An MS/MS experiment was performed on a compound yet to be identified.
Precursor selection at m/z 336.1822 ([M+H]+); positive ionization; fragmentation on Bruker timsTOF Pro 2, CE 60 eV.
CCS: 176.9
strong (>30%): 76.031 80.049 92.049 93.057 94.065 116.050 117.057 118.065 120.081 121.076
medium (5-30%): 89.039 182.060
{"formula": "C19H21N5O", "smiles": "CC(C)C(c1cccnc1)N(C)C(=O)c1cccc(-n2ccnn2)c1", "name": "N-methyl-N-[2-methyl-1-(pyridin-3-yl)propyl]-3-(1H-1,2,3-triazol-1-yl)benzamide"}
